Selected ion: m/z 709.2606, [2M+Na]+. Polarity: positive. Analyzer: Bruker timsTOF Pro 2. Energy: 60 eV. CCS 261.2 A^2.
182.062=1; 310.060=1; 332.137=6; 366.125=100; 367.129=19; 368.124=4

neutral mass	343.1354
formula	C18H21N3O2S
smiles	CC(C)(C)NC(=O)C1CSCN1C(=O)c1nccc2ccccc12
name	N-tert-butyl-3-(isoquinoline-1-carbonyl)-1,3-thiazolidine-4-carboxamide
